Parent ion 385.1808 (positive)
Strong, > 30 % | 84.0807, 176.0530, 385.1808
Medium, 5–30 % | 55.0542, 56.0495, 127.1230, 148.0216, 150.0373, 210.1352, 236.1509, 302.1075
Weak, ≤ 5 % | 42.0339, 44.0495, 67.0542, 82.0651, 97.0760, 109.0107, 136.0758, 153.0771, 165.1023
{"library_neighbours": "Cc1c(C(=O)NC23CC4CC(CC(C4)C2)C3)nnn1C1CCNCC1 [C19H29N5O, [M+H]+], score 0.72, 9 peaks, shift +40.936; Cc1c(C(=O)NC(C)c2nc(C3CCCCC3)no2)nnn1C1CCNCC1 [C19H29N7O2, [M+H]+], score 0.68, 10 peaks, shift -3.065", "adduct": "[M+H]+", "formula": "C19H24N6OS", "fragments": "302.1075 C14H16N5OS+; 236.1509 C11H18N5O+; 210.1352 C9H16N5O+; 176.0530 C10H10NS+; 148.0216 C8H6NS+; 84.0807 C5H10N+; 56.0495 C3H6N+; 55.0542 C4H7+", "smiles": "Cc1c(C(=O)NC(C)Cc2nc3ccccc3s2)nnn1C1CCNCC1", "instrument": "Orbitrap ID-X", "collision_energy": "merged NCE 15/20/60"}
